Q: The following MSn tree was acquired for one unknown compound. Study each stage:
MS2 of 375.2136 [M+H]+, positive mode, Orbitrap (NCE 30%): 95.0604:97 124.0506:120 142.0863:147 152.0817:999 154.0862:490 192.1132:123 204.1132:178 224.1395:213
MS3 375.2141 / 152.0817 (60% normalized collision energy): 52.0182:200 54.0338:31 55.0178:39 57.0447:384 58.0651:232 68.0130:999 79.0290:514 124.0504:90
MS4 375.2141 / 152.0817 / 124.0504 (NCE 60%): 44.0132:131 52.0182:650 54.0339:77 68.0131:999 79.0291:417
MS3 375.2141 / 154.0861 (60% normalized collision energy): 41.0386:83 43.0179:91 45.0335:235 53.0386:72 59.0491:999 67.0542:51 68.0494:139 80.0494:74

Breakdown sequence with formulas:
C18H27N6O3+, minus C11H17N3O2 gives C7H10N3O+, minus C2H4 gives C5H6N3O+
C18H27N6O3+, minus C10H15N5O gives C8H12NO2+
- What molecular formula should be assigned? C18H26N6O3
- Which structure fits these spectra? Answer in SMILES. CCOc1cc(NCC2CC(=O)N(CCOC)C2c2cnn(C)c2)ncn1
